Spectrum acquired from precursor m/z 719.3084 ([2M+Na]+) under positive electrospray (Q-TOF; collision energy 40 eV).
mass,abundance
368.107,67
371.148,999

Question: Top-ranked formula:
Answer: C20H20N4O2
Question: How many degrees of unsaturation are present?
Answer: 13
